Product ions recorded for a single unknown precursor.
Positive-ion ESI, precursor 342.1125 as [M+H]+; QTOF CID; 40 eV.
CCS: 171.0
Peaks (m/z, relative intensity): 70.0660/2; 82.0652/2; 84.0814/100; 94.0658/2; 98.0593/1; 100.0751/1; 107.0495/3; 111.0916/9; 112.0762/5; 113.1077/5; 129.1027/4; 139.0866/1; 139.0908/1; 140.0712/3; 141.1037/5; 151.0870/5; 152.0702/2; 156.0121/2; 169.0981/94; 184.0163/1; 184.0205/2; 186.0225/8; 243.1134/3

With [M+H]+ as the ion type, we get M = 342.1125 - 1.0073 = 341.1052.
formula_candidates=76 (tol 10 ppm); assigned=C14H19N3O5S; error=+2.0 ppm; rdbe=7
Here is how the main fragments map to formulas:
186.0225 C7H8NO3S+, loss of C7H12N2O2
169.0981 C8H13N2O2+, loss of C6H7NO3S
141.1037 C7H13N2O+, loss of C7H7NO4S
113.1077 C6H13N2+, loss of C8H7NO5S
112.0762 C6H10NO+, loss of C8H10N2O4S
111.0916 C6H11N2+, loss of C8H9NO5S
84.0814 C5H10N+, loss of C9H10N2O5S
Fragments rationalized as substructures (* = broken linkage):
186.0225 *COc1ccc(S(N)(=O)=O)cc1
169.0981 *CC(=O)NC1CCCCNC1=O
112.0762 *C1CCCCNC1=O
Taken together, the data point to N-(2-oxoazepan-3-yl)-2-(4-sulfamoylphenoxy)acetamide (C14H19N3O5S; NS(=O)(=O)c1ccc(OCC(=O)NC2CCCCNC2=O)cc1).
